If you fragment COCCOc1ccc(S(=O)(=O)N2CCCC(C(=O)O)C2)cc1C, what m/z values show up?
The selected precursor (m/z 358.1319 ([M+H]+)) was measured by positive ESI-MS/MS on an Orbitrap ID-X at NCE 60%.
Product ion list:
+++, >30%: m/z 59.0489 [C3H7O+] 79.0539 [C6H7+]
++, 5-30%: m/z 107.0488 [C7H7O+] 91.0539 [C7H7+] 105.0695 [C8H9+] 84.0804 [C5H10N+] 137.0594 95.0488 [C6H7O+]
